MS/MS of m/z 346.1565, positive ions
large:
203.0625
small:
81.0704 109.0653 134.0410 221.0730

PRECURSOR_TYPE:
[M+H]+
Neutral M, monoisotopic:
345.1489
Which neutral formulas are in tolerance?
C18H20FN3O3 (+1.0 ppm), C17H25ClFNO3 (-4.3 ppm), C13H20F5N3O2 (+4.8 ppm); 56 CHNOPSFCl formulas within 10 ppm
Formula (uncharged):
C18H20FN3O3
Interpreted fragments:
203.0625 C11H8FN2O+
Give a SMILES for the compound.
c1cc(-c2cc(C(=O)NC3(CC(=O)O)CCCC3)nn2C)ccc1F
So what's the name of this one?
2-{1-[5-(4-fluorophenyl)-1-methyl-1H-pyrazole-3-amido]cyclopentyl}acetic acid
MS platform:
Bruker timsTOF Pro 2
Collision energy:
40 eV
Collision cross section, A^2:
184.8
